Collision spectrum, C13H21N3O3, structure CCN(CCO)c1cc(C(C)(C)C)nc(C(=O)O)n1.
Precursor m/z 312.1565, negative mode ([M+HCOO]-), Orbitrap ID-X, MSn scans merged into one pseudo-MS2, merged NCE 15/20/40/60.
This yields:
strong (>30%): 266.151 [C13H20N3O3-]
medium (5-30%): 44.998 [CHO2-] 135.093 [C8H11N2-] 192.150 [C11H18N3-] 194.130 [C10H16N3O-] 222.161 [C12H20N3O-]
weak (<5%): 68.051 [C4H6N-] 88.077 [C4H10NO-] 164.119 [C9H14N3-] 178.135 [C10H16N3-] 236.140 [C12H18N3O2-]
